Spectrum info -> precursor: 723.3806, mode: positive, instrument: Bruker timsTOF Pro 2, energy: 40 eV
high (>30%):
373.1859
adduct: [2M+Na]+
formula: C17H26N4O4
rdbe: 7
